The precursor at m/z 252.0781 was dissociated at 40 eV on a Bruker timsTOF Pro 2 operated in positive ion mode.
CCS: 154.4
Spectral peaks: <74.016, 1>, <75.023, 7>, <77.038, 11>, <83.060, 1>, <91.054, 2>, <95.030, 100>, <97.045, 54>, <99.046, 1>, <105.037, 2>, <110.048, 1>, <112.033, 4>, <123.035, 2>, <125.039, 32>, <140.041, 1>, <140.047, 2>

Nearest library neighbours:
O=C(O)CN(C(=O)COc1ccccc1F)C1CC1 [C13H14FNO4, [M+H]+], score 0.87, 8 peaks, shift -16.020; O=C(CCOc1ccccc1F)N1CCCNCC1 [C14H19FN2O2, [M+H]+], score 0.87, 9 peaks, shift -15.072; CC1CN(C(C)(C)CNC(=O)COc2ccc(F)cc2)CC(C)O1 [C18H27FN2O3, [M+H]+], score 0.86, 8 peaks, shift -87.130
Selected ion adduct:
[M+H]+
Formula:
C11H10FN3O3
Anything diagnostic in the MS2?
77.038 = phenyl
Structure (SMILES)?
Cc1nonc1NC(=O)COc1ccc(F)cc1
